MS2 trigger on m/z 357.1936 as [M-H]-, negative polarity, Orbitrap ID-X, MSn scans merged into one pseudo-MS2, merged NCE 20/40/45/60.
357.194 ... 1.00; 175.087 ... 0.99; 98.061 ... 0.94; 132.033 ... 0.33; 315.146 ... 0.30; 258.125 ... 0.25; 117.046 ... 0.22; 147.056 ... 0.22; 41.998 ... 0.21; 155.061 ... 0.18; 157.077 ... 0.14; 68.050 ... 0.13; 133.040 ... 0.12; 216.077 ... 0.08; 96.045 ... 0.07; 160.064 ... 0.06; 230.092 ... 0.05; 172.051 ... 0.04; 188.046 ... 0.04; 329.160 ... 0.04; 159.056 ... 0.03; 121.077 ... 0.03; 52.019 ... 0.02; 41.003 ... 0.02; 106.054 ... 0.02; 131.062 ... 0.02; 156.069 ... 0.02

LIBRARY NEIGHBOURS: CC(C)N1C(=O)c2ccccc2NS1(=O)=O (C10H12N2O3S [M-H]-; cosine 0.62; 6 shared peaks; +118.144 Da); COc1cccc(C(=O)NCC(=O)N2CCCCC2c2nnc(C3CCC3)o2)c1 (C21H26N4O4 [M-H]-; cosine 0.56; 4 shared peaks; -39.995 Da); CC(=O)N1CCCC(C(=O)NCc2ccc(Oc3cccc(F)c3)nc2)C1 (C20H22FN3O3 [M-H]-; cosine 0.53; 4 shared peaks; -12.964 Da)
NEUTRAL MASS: 358.2005
FORMULA: C19H26N4O3
FRAGMENTS: 315.146 C16H19N4O3-, 258.125 C14H16N3O2-, 175.087 C10H11N2O-, 132.033 C7H4N2O-, 98.061 C5H8NO-
DIAGNOSTIC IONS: 41.998 = cyanate
SMILES: CC(CNC(=O)c1ccc2c(c1)NC(=O)CCN2C)N1CCCCC1=O
